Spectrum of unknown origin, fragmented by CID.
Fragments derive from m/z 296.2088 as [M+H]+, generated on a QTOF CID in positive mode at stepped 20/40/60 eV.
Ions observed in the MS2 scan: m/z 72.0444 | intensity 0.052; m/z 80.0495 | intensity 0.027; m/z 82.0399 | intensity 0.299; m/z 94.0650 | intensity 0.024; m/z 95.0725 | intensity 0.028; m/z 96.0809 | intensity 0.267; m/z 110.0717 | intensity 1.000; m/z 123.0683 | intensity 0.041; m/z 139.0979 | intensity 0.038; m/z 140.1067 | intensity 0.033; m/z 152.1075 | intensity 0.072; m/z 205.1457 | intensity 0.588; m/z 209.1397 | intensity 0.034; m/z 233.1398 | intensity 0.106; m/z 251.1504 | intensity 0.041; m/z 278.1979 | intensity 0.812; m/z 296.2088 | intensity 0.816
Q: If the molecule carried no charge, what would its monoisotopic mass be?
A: 295.2008
Q: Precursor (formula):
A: C14H26N5O2+
Q: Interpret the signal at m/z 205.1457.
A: C11H17N4+
Q: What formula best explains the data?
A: C14H25N5O2
Q: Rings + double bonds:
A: 5
Q: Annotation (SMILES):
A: CCn1ncc(CN2CCCC(O)(CC(=O)N(C)C)C2)n1
